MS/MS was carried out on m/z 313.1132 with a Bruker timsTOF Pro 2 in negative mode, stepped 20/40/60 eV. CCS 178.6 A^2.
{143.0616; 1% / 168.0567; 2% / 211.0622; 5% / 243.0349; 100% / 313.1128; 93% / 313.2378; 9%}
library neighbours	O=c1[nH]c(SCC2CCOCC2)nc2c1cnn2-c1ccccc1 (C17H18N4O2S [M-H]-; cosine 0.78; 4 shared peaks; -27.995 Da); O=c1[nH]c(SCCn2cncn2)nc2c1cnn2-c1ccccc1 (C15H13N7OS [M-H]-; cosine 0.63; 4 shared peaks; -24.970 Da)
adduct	[M-H]-
formula	C16H18N4OS
precursor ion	C16H17N4OS-
rdbe	10
smiles	CC(C)C(C)Sc1nc2c(cnn2-c2ccccc2)c(=O)[nH]1
name	6-[(3-methylbutan-2-yl)sulfanyl]-1-phenyl-1H,4H,5H-pyrazolo[3,4-d]pyrimidin-4-one
